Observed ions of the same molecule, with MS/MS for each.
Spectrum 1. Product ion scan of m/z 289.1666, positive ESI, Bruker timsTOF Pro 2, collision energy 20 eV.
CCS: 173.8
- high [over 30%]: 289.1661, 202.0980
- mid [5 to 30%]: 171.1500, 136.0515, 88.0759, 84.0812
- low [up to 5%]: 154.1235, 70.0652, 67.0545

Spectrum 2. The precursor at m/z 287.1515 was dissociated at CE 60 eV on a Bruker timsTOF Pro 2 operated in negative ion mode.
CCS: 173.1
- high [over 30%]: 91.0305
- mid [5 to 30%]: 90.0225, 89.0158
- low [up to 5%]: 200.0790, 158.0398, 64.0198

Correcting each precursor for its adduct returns 288.1593 from 289.1666 as [M+H]+, 288.1588 from 287.1515 as [M-H]-.
Formula: C15H20N4O2
Fragments: from the [M+H]+ precursor, 202.0980 C11H12N3O+; 171.1500 C9H19N2O+; 136.0515 C6H6N3O+; 88.0759 C4H10NO+; 84.0812 C5H10N+
Smiles: N#Cc1ccc(C(=O)NC2CCCC2N2CCC(O)C2)[nH]1
